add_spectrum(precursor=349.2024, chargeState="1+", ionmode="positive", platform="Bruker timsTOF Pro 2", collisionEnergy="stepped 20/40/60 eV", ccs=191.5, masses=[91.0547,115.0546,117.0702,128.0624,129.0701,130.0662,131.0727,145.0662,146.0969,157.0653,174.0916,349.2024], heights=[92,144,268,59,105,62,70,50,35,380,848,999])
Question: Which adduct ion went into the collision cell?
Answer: [M+H]+
Question: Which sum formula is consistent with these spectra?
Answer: C21H24N4O
Question: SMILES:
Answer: CCCn1c(NC(=O)c2ccc3c(c2)CCNCC3)nc2ccccc21
Question: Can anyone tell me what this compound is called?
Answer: N-(1-propyl-1H-1,3-benzodiazol-2-yl)-2,3,4,5-tetrahydro-1H-3-benzazepine-7-carboxamide
